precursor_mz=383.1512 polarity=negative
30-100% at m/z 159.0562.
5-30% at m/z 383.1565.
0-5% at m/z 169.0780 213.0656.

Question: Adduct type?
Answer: [M-H]-
Question: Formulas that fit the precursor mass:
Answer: C23H20N4O2 (-0.4 ppm), C17H27F3O4S (+0.7 ppm), C13H29N4O5PS (-3.0 ppm), C16H33O4PS2 (+7.0 ppm), C12H26ClFN8OS (-9.9 ppm); 103 CHNOPSFCl formulas within 10 ppm
Question: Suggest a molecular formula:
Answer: C23H20N4O2
Question: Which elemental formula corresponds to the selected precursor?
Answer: C23H19N4O2-
Question: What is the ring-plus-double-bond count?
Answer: 16
Question: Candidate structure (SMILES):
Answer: Cc1cccc2c(=O)n(CCC(=O)Nc3ccc(-c4ccccc4)cn3)cnc12
Question: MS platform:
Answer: Bruker timsTOF Pro 2
Question: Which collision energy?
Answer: stepped 20/40/60 eV
Question: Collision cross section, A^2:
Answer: 203.2
